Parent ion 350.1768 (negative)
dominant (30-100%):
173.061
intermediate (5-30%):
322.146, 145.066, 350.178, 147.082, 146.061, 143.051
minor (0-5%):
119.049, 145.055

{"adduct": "[M-H]-", "formula": "C22H25NO3", "fragments": "322.146 C20H20NO3-; 173.061 C11H9O2-; 147.082 C10H11O-; 146.061 C9H8NO-; 145.066 C10H9O-; 143.051 C10H7O-; 119.049 C8H7O-", "neutral_losses": "C2H4 (ethylene) to 322.146", "rdbe": "11", "groups": "amide; phenol; benzene ring", "smiles": "CCOc1ccc2c(c1)CN(C(=O)C1CCCc3c(O)cccc31)CC2", "instrument": "Bruker timsTOF Pro 2", "collision_energy": "40 eV", "ccs": "181.7"}
